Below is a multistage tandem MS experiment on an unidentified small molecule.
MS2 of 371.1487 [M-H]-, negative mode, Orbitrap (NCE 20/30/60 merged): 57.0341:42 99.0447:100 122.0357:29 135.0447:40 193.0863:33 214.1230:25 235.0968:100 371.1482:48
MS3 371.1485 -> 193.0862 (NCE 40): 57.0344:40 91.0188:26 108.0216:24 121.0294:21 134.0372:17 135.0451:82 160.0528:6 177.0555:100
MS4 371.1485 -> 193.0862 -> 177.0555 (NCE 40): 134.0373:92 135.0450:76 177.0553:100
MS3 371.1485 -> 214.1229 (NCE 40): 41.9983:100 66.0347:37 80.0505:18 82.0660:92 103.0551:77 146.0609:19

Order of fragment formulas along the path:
C21H23O6- -(C10H10O3)-> C11H13O3- -(CH4)-> C10H9O3-
Q: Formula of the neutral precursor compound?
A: C21H24O6
Q: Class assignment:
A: Phenylpropanoids and polyketides > Diarylheptanoids > Linear diarylheptanoids
Q: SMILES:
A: COc1cc(CCC(=O)CC(=O)CCc2ccc(O)c(OC)c2)ccc1O
Q: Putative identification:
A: Tetrahydrocurcumin
Q: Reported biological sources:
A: Curcuma longa
